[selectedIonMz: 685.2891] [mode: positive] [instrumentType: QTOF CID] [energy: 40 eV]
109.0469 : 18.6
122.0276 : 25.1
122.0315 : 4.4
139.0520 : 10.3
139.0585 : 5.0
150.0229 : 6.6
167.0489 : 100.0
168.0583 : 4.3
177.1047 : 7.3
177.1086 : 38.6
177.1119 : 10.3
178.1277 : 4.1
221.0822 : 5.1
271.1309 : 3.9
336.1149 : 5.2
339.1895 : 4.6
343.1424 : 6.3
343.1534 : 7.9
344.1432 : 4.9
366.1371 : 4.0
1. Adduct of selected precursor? [2M+H]+
2. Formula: C16H23FN2O3S
3. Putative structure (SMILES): CC(NS(C)(=O)=O)C(=O)NC(c1cccc(F)c1)C1CCCC1
